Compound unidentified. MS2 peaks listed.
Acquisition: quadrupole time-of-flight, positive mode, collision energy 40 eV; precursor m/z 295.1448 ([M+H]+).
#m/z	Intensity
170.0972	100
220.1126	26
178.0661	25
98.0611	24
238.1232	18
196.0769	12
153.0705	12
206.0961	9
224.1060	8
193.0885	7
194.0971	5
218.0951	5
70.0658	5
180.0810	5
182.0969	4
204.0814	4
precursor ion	C18H19N2O2+
fragments	220.1126 C16H14N+, 178.0661 C13H8N+, 170.0972 C12H12N+
formula	C18H18N2O2
rdbe	11
name	N-{[1,1'-biphenyl]-2-yl}-6-oxopiperidine-3-carboxamide
smiles	O=C1CCC(C(=O)Nc2ccccc2-c2ccccc2)CN1
